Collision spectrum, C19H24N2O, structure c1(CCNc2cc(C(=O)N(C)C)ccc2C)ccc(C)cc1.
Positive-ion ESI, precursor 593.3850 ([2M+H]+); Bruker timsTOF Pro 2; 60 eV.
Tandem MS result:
> 72.0447 59
> 91.0538 3
> 117.0697 5
> 119.0863 100
> 134.0589 3
> 179.1187 7
> 191.1184 18
> 198.1282 7
> 209.1192 16
> 224.1442 12
> 252.1379 94
> 297.1964 26
Ion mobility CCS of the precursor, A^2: 247.4
